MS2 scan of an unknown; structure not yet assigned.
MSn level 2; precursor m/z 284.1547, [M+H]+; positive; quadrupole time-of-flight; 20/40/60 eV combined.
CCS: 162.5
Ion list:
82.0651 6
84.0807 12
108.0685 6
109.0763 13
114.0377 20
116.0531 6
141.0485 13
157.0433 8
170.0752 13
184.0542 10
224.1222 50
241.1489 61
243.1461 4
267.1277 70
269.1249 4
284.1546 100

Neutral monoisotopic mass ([M+H]+): 284.1547 - 1.0073 = 283.1474 Da
Got 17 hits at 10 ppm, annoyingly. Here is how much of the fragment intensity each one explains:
C12H27ClNO2P +2.2 ppm, 48%
C12H21N5OS +2.6 ppm, 97%
C11H23ClFN3O2 +4.0 ppm, 71%
On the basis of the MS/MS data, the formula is C12H21N5OS (+2.6 ppm; 5 rings and double bonds).
Given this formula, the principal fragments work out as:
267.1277 C12H19N4OS+, loss of ammonia (H3N)
241.1489 C11H21N4S+, loss of isocyanic acid (CHNO)
224.1222 C11H18N3S+, loss of CH4N2O
170.0752 C7H12N3S+, loss of C5H10N2O
141.0485 C6H9N2S+, loss of C6H13N3O
109.0763 C6H9N2+, loss of C6H13N3OS
84.0807 C5H10N+, loss of C7H12N4OS; tetrahydropyridinium (piperidine type)
Note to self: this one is CC(C)(C)c1nsc(NC2CCCN(C(N)=O)C2)n1, C12H21N5OS.
